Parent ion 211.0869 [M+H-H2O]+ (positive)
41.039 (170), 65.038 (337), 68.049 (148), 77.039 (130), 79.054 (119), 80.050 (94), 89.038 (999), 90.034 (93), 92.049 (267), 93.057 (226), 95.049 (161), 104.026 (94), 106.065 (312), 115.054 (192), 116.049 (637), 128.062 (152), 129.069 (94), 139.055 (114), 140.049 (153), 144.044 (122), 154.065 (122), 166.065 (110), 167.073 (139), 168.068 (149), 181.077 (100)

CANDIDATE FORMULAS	C5H14ClFN6O (+0.1 ppm), C13H12N2O2 (+1.4 ppm), C7H18Cl2N4 (-2.9 ppm); 7 CHNOPSFCl formulas within 5 ppm
FORMULA	C13H12N2O2
FRAGMENTS	168.068 C11H8N2+, 167.073 C12H9N+, 140.049 C10H6N+, 95.049 C6H7O+, 92.049 C6H6N+, 89.038 C7H5+, 77.039 C6H5+, 41.039 C3H5+
SMILES	O=C(O)c1ccccc1-n1ccc(C2CC2)n1
NAME	2-(3-cyclopropyl-1H-pyrazol-1-yl)benzoic acid
INSTRUMENT	Orbitrap ID-X
COLLISION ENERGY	NCE 60%
